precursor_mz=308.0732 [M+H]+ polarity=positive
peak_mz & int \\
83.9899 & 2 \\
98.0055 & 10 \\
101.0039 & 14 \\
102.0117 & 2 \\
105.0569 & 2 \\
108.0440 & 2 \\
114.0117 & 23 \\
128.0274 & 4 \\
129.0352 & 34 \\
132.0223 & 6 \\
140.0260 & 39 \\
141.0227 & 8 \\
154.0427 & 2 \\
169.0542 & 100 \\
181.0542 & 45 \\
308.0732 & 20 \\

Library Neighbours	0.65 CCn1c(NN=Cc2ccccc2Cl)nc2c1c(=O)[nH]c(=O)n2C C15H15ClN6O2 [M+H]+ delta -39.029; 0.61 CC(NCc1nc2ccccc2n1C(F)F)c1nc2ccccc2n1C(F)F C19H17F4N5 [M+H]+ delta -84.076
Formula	C13H14ClN5S
Smiles	CCn1c(CNc2ccc(Cl)cc2)nnc1SCC#N
Instrument	Orbitrap ID-X
Collision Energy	NCE 20/30/60 merged
